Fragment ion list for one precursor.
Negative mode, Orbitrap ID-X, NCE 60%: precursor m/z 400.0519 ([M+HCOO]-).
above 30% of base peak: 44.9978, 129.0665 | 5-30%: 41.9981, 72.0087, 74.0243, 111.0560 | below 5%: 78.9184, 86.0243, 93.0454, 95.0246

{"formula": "C14H18BrN3O3", "name": "N4-[(1R)-1-(4-bromophenyl)ethyl]morpholine-2,4-dicarboxamide", "smiles": "CC(NC(=O)N1CCOC(C(N)=O)C1)c1ccc(Br)cc1"}
